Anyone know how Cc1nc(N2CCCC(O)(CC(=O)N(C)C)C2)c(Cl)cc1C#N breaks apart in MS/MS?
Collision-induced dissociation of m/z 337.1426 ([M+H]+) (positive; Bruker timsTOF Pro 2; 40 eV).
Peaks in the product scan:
large: [246.0801 [C13H13ClN3+]]
medium: [72.0455 [C3H6NO+], 180.0330 [C8H7ClN3+]]
small: [77.0398, 79.0552 [C6H7+], 140.1077 [C8H14NO+], 152.1076 [C9H14NO+], 168.0329 [C7H7ClN3+], 231.0567, 232.0635 [C12H11ClN3+]]
Collision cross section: 175.9
